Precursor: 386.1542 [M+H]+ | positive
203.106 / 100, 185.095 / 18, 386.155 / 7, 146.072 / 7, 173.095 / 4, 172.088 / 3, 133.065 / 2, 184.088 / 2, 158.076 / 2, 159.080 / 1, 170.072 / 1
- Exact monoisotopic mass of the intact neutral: 385.1460
- Empirical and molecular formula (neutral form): C20H23N3O3S
- Formula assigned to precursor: C20H24N3O3S+
- Structure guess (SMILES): CC(C)c1ccccc1S(=O)(=O)Nc1ccc2[nH]c(C3CCCO3)nc2c1
- Instrument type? Bruker timsTOF Pro 2
- Collision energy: 40 eV
- Collision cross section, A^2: 200.3
